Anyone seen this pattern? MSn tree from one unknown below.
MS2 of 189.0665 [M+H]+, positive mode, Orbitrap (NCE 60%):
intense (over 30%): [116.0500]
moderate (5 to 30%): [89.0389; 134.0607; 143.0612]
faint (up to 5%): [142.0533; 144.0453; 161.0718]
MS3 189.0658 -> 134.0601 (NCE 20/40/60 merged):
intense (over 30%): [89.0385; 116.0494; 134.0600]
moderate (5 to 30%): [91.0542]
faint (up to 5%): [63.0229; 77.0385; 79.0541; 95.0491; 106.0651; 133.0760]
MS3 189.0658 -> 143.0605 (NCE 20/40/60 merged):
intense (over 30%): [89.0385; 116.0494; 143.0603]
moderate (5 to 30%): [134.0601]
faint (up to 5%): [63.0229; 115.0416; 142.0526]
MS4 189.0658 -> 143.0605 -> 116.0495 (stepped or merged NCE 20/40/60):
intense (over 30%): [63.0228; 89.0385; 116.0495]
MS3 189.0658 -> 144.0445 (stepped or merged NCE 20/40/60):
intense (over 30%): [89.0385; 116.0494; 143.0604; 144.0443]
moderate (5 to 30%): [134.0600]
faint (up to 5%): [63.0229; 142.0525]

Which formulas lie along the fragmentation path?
C10H9N2O2+ -(C2HNO)-> C8H8NO+
C10H9N2O2+ -(CH2O2)-> C9H7N2+ -(CHN)-> C8H6N+
C10H9N2O2+ -(CH3NO)-> C9H6NO+
Formula	C10H8N2O2
Name	4-aminoisoquinoline-3-carboxylic acid
Smiles	Nc1c(C(=O)O)ncc2ccccc12
